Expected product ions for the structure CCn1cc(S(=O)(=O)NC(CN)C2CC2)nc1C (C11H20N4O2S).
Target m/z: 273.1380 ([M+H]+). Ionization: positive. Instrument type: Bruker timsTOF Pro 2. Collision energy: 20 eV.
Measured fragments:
x = { 67.055, 84.081, 173.039, 190.065, 192.062, 273.138 };
y = { 24, 142, 149, 999, 65, 88 };
annotation = ["C5H7+", "C5H10N+", "C6H9N2O2S+", "C6H12N3O2S+", "", "C11H21N4O2S+"]
